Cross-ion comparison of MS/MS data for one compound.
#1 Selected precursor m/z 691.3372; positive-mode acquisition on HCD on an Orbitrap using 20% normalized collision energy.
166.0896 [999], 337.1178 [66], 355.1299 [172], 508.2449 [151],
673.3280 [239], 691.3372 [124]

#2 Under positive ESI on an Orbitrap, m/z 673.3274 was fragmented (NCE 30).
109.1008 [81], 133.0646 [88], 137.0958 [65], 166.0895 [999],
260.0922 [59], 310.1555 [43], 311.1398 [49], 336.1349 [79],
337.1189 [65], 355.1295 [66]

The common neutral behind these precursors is 690.3299 from 691.3372 as [M+H]+, 690.3307 from 673.3274 as [M+H-H2O]+.
Question: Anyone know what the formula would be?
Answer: C34H50N4O9S
Question: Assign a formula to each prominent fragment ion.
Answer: from the [M+H-H2O]+ precursor, 166.0895 C6H16NO2S+
Question: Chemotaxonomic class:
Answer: Phenylpropanoids and polyketides > Macrolide lactams
Question: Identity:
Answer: Dalfopristin
Question: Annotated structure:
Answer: CCN(CC)CCS(=O)(=O)C1CCN2C(=O)c3coc(n3)CC(=O)CC(O)C=C(C)C=CCNC(=O)C=CC(C)C(C(C)C)OC(=O)C12
